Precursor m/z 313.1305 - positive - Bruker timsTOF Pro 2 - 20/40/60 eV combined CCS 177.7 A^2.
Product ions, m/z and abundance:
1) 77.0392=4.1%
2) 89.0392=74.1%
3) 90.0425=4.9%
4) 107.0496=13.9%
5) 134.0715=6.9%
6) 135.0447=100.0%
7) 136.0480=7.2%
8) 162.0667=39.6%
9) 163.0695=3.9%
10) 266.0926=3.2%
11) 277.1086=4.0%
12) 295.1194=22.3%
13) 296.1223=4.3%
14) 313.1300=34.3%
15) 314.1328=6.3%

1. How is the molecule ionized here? [M+H]+
2. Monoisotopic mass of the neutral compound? 312.1222
3. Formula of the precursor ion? C16H17N4O3+
4. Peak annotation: 295.1194 C16H15N4O2+; 162.0667 C8H8N3O+; 135.0447 C8H7O2+; 107.0496 C7H7O+; 89.0392 C7H5+
5. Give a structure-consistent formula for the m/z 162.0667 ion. C8H8N3O+
6. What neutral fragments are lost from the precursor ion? H2O (water) to 295.1194
7. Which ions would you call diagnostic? 77.0392 = phenyl
8. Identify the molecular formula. C16H16N4O3
9. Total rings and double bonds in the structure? 11
10. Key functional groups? amide; alcohol; benzene ring; furan
11. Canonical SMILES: O=C(NCCc1nnc(-c2ccco2)[nH]1)c1cccc(CO)c1
